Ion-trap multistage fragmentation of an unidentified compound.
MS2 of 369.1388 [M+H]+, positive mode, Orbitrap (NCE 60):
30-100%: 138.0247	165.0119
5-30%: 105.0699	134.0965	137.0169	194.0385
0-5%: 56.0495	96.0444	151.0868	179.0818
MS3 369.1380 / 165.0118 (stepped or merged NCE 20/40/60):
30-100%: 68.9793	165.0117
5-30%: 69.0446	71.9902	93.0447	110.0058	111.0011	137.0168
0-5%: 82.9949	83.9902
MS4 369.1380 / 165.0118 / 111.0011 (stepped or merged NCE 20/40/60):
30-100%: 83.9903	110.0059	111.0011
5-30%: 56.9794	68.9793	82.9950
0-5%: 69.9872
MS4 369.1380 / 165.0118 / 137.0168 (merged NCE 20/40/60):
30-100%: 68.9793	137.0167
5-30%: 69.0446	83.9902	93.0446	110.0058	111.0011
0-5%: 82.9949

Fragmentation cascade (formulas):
C19H21N4O2S+, minus C12H16N2O gives C7H5N2OS+, minus C3H2O gives C4H3N2S+
C19H21N4O2S+, minus C12H16N2O gives C7H5N2OS+, minus CO gives C6H5N2S+
Elemental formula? C19H20N4O2S. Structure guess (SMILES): O=C1NCCCN(C(=O)Cc2csc3nccn23)C1Cc1ccccc1.
